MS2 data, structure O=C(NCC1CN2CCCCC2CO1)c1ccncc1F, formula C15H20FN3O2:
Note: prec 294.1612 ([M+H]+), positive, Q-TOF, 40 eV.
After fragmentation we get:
[98.0968,107 [C6H12N+]|124.0199,568 [C6H3FNO+]|126.1283,171 [C8H16N+]|128.1074,149 [C7H14NO+]|136.1126,118 [C9H14N+]|140.1073,84 [C8H14NO+]|154.1233,1000 [C9H16NO+]|294.1624,143 [C15H21FN3O2+]]
